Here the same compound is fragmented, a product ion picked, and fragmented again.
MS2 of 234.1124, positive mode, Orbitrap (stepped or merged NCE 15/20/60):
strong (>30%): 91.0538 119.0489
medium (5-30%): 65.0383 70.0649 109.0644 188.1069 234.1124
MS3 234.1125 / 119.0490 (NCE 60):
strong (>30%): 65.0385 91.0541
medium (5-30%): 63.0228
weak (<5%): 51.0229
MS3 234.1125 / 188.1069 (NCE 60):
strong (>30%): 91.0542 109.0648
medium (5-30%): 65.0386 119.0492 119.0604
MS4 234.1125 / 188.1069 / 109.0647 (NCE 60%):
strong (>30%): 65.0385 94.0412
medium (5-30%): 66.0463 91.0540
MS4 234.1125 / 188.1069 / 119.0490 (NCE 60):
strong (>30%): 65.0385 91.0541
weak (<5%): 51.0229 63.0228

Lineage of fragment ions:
C13H16NO3+, minus C5H9NO2 gives C8H7O+
C13H16NO3+, minus CH2O2 gives C12H14NO+, minus C4H7N gives C8H7O+
Question: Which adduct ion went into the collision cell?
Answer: [M+H]+
Question: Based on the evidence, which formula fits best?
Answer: C13H15NO3
Question: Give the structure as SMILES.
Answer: Cc1cccc(C(=O)N2CCCC2C(=O)O)c1
